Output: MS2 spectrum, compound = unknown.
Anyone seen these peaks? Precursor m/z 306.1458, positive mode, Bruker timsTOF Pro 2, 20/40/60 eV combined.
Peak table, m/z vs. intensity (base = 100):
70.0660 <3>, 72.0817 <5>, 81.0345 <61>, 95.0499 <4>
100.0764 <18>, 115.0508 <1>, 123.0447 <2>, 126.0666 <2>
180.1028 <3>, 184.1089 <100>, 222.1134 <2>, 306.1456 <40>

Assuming [M+H]+, subtracting the adduct gives 306.1458 - 1.0073 = 305.1385 Da for the neutral.
27 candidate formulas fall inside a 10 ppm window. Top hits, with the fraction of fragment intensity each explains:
C15H19N3O4 +3.2 ppm, 100%
C13H16FN7O -5.0 ppm, 100%
C10H20ClN7O2 +6.0 ppm, 100%
Candidate C15H19N3O4 preferred (+3.2 ppm, RDBE 8); candidates such as C13H16FN7O achieve the same coverage only with more heteroatom kinds.
Key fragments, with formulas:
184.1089 C8H14N3O2+, loss of C7H6O2
180.1028 C10H14NO2+, loss of C5H6N2O2
100.0764 C5H10NO+, loss of C10H10N2O3; methylene-morpholinium
95.0499 C6H7O+, loss of C9H13N3O3
81.0345 C5H5O+, loss of C10H15N3O3
72.0817 C4H10N+, loss of C11H10N2O4
Give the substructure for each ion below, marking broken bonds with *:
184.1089 *N1CC(C)OC(c2nc(C)no2)C1
180.1028 *C(C)CN(*)C(=O)CCc1ccco1
100.0764 *C1CN(*)CC(C)O1
95.0499 *CCc1ccco1
The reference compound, Cc1noc(C2CN(C(=O)CCc3ccco3)CC(C)O2)n1, has the formula C15H19N3O4.
